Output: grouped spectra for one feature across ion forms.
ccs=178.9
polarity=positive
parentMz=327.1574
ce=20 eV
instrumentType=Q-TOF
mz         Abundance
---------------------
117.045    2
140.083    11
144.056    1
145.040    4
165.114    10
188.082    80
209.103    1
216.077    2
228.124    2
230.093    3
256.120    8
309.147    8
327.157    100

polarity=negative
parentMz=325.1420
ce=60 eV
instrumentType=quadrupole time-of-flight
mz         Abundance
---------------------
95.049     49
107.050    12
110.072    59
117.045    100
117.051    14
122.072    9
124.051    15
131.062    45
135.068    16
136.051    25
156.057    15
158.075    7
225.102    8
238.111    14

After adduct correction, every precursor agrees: 326.1501 from 327.1574 as [M+H]+; 326.1493 from 325.1420 as [M-H]-.
FORMULA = C16H18N6O2
FRAGMENTS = from the [M-H]- precursor, 136.051 C6H6N3O-, 135.068 C6H7N4-, 131.062 C8H7N2-, 117.045 C7H5N2-, 110.072 C5H8N3-
NAME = 6-[2-(3-ethyl-1H-1,2,4-triazol-5-yl)morpholine-4-carbonyl]-2-methylpyridine-3-carbonitrile
SMILES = CCc1n[nH]c(C2CN(C(=O)c3ccc(C#N)c(C)n3)CCO2)n1
